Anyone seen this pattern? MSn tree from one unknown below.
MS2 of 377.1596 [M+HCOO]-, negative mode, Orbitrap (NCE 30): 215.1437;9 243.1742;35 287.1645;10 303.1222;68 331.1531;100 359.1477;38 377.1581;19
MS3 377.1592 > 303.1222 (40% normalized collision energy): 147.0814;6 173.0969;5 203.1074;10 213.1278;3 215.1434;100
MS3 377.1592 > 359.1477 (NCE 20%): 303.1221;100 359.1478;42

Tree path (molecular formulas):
C20H25O7- -(C3H6O2)-> C17H19O5-
C20H25O7- -(H2O)-> C20H23O6-
Determine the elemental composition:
C19H24O5
Likely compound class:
Diterpenoids
Structure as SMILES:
C1C(=C)C2CCC3C1(C2)C(C(=O)O)C1C2(C)CCC(O)C13OC2=O
Name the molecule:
Gibberellin A61
